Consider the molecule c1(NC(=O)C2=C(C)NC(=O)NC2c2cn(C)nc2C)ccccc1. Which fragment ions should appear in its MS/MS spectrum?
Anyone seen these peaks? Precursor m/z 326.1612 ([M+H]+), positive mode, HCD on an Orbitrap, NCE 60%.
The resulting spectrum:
42.0337:4 56.0492:12[C3H6N+] 84.0440:9[C4H6NO+] 94.0283:14[C5H4NO+] 94.0647:5[C6H8N+] 96.0076:19 97.0756:71[C5H9N2+] 137.0341:100[C6H5N2O2+] 147.0549:5 149.0705:2 150.0658:5[C7H8N3O+] 162.1022:4[C9H12N3+]
